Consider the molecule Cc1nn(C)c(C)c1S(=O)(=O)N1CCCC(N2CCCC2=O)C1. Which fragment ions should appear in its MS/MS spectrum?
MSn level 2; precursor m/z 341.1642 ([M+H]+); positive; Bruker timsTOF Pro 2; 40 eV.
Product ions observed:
large (> 30 %) | 173.0386
medium (5–30 %) | 82.0649 84.0805 125.0714 138.0918 151.1234 167.1181 231.0801
Collision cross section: 173.2
